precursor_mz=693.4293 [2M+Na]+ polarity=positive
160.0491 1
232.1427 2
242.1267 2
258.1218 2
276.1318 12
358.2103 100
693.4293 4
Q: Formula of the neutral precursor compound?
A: C18H29N3O3
Q: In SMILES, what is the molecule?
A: Cc1c(NC(=O)C(C)(O)C2CCC2)c(=O)n(C2CCCCC2)n1C
Q: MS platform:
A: Bruker timsTOF Pro 2
Q: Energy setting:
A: 20/40/60 eV combined
Q: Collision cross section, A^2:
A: 264.5
